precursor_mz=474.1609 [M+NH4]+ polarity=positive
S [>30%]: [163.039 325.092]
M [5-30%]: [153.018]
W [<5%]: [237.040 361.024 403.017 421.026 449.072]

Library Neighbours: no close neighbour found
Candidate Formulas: C20H24O12 (+0.7 ppm), C20H29ClF3O2PS (+0.9 ppm), C13H25Cl2F3N6O4 (+0.9 ppm), C16H28F4O6S2 (+1.6 ppm), C18H20N10OS2 (+1.7 ppm); 171 CHNOPSFCl formulas within 5 ppm
Formula: C20H24O12
Np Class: Shikimates and Phenylpropanoids / Coumarins
Smiles: O=c1ccc2ccc(OC3OC(COC4OCC(O)(CO)C4O)C(O)C(O)C3O)cc2o1
Name: apiosylskimmin
Main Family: Apiaceae
Instrument: Orbitrap ID-X
Collision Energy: NCE 20%
